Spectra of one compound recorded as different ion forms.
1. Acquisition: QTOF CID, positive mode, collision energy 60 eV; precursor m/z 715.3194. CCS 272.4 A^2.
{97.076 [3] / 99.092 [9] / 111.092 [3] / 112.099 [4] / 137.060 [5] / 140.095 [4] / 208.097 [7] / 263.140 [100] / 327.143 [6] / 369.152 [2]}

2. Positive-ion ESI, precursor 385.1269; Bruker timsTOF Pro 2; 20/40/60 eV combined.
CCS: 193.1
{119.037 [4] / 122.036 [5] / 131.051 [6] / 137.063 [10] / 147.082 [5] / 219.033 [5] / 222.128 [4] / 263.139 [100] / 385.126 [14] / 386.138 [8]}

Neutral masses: 346.1651 from 715.3194 as [2M+Na]+; 346.1637 from 385.1269 as [M+K]+.
- What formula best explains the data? C17H22N4O4
- Product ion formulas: from the [M+K]+ precursor, 263.139 C14H19N2O3+; 122.036 C5H4N3O+
- Can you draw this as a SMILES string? COc1ccccc1OCC(=O)N1CCN(Cc2noc(C)n2)CC1
